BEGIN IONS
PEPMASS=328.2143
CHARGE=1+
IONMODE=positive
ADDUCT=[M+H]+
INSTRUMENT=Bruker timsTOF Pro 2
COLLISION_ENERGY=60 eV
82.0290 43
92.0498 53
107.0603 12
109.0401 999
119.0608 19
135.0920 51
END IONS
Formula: C18H25N5O
Smiles: Cc1c(C(=O)NCc2ncccc2N(C)C)cnn1C1CCCC1
